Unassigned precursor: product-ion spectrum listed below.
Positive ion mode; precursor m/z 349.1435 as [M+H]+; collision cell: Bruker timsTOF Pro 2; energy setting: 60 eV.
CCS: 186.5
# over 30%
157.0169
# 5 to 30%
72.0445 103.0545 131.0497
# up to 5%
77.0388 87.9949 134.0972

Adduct [M+H]+ -> M = 349.1435 - 1.0073 = 348.1362 Da
formula_candidates=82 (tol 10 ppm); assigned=C17H21ClN4O2; error=+2.6 ppm; rdbe=9
Sub-formulas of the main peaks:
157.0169 C6H6ClN2O+, loss of C11H16N2O
131.0497 C9H7O+, loss of C8H15ClN4O
103.0545 C8H7+, loss of C9H15ClN4O2
77.0388 C6H5+, loss of C11H17ClN4O2; phenyl
72.0445 C3H6NO+, loss of C14H16ClN3O
Annotation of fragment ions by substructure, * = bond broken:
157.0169 *C(=O)c1nn(C)c(C)c1Cl
131.0497 *C(=O)CC(*)c1ccccc1
103.0545 *CC(*)c1ccccc1
77.0388 *c1ccccc1
Verdict: Cc1c(Cl)c(C(=O)NC(CC(=O)N(C)C)c2ccccc2)nn1C (formula C17H21ClN4O2).
